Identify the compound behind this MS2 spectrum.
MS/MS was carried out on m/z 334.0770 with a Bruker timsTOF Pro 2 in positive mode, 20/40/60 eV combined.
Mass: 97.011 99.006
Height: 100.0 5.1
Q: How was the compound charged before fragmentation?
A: [M+H]+
Q: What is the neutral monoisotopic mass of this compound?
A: 333.0703
Q: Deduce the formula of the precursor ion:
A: C16H17ClN3OS+
Q: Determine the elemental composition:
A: C16H16ClN3OS
Q: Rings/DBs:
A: 10
Q: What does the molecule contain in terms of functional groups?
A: amide, tertiary amine, nitrile, benzene ring, thiophene, aryl chloride
Q: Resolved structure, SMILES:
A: CC(C(=O)Nc1ccc(C#N)c(Cl)c1)N(C)Cc1cccs1
